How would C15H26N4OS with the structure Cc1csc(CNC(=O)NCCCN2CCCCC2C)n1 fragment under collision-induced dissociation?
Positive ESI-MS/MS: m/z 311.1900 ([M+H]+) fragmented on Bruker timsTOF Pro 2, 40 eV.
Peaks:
101.071,6 [C4H9N2O+] 112.022,72 [C5H6NS+] 112.112,5 [C7H14N+] 113.071,29 [C5H9N2O+] 140.144,7 [C9H18N+] 155.028,32 [C6H7N2OS+] 183.150,100 [C10H19N2O+] 212.085,24 [C9H14N3OS+]
CCS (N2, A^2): 172.6
